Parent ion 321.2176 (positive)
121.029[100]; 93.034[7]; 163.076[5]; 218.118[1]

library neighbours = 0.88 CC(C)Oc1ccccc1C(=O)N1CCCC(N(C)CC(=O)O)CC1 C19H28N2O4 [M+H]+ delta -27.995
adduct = [M+H]+
formula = C18H28N2O3
fragments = 163.076 C10H11O2+; 121.029 C7H5O2+; 93.034 C6H5O+
rdbe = 6
smiles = CC(C)Oc1ccc(C(=O)N2CC(C)N(CCO)C(C)C2)cc1
instrument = Bruker timsTOF Pro 2
collision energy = 40 eV
ccs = 186.9
